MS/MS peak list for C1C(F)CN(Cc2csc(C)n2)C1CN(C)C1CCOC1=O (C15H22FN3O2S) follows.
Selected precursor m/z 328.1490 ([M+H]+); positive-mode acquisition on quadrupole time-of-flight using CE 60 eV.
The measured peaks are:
- abundant, above 30% of base peak: 70.9954, 112.0220 [C5H6NS+]
- low abundance, below 5%: 80.0499 [C5H6N+]
Ion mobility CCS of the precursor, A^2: 169.9
